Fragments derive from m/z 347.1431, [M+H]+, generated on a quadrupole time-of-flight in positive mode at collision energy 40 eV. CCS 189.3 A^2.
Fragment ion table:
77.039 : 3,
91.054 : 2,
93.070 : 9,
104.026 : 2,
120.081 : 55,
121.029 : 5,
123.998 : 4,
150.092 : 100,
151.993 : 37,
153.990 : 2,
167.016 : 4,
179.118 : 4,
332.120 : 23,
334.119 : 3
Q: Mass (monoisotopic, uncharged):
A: 346.1351
Q: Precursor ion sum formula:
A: C18H23N2O3S+
Q: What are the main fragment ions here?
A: 332.120 C17H20N2O3S+, 179.118 C10H15N2O+, 167.016 C8H7O2S+, 151.993 C7H4O2S+, 150.092 C9H12NO+, 123.998 C6H4OS+, 120.081 C8H10N+, 77.039 C6H5+
Q: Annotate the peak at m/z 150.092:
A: C9H12NO+
Q: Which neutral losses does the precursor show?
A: CH3 (a methyl radical) to 332.120
Q: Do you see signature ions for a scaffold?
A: 77.039 = phenyl
Q: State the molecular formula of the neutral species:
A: C18H22N2O3S
Q: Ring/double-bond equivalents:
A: 9
Q: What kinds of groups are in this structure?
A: amide, methoxy, benzene ring, pyridine
Q: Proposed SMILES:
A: COc1c(C)cnc(CN(C)C(=O)c2ccc(S(C)=O)cc2)c1C
